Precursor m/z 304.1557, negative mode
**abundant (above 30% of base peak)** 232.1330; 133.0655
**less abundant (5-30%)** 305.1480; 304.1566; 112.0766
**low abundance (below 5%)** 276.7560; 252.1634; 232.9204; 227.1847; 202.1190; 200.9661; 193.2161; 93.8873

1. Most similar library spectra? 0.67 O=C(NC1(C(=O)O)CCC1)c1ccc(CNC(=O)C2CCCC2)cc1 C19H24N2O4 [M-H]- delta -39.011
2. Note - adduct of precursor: [M-H]-
3. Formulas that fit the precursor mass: C17H23NO4 (+0.9 ppm), C11H24N5O3P (+4.3 ppm), C8H22F3N7S (+6.6 ppm), C15H22F3NO2 (+8.9 ppm); 18 CHNOPSFCl formulas within 10 ppm
4. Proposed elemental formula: C17H23NO4
5. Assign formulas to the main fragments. 232.1330 C14H18NO2-, 133.0655 C9H9O-, 112.0766 C6H10NO-
6. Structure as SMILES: Cc1ccc(C2OCCCC2C(=O)N(C)CCC(=O)O)cc1
7. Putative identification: 3-{N-methyl-1-[2-(4-methylphenyl)oxan-3-yl]formamido}propanoic acid
8. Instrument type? Bruker timsTOF Pro 2
9. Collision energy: stepped 20/40/60 eV
10. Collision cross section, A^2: 184.9
